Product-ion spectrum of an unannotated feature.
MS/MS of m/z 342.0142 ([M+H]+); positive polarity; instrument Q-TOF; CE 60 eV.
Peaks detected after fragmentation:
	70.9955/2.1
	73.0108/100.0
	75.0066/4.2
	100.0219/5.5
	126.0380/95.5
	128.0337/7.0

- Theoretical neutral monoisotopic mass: 341.0059
- Determine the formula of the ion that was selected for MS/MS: C13H13ClN3O2S2+
- Formula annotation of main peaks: 126.0380 C6H8NS+; 100.0219 C4H6NS+
- Going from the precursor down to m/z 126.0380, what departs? C7H5ClN2O2S
- Formula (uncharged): C13H12ClN3O2S2
- What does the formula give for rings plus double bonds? 9
- Structural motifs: nitrile, sulfonamide, benzene ring, thiazole, aryl chloride
- Can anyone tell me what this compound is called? 5-chloro-2-cyano-N-[1-(5-methyl-1,3-thiazol-2-yl)ethyl]benzene-1-sulfonamide
- Translate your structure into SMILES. Cc1cnc(C(C)NS(=O)(=O)c2cc(Cl)ccc2C#N)s1
